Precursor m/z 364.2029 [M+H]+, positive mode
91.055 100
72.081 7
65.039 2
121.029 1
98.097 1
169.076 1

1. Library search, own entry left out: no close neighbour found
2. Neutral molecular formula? C22H25N3O2
3. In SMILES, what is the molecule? C1Oc2ccccc2OC1CN(CC)Cc1nccn1Cc1ccccc1
4. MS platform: Bruker timsTOF Pro 2
5. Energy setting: 60 eV
6. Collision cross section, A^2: 184.3
